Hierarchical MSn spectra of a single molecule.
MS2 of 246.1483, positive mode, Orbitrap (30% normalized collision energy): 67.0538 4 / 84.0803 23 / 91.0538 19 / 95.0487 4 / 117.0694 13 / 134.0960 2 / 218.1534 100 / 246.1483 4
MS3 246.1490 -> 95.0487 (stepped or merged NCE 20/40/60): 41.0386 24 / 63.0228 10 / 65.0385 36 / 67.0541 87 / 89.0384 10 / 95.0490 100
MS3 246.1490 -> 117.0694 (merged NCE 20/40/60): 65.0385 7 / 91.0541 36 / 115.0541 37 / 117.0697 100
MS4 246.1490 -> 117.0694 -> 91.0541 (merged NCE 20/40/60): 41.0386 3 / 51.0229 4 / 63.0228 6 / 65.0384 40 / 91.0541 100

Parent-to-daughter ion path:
C15H20NO2+ -(C9H13NO)-> C6H7O+
C15H20NO2+ -(C6H11NO2)-> C9H9+ -(C2H2)-> C7H7+
{"adduct": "[M+H-H2O]+", "formula": "C15H21NO3", "smiles": "O=C(O)C1(NC(CO)Cc2ccccc2)CCCC1"}
